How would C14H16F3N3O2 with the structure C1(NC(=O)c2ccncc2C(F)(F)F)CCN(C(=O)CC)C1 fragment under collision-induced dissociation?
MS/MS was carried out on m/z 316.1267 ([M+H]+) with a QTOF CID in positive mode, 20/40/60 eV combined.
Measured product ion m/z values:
below 5%: [243.0751 [C11H10F3N2O+]; 70.0660 [C4H8N+]]
5-30%: [174.0173 [C7H3F3NO+]; 146.0222 [C6H3F3N+]]
above 30% of base peak: [260.1019 [C11H13F3N3O+]; 316.1268 [C14H17F3N3O2+]]
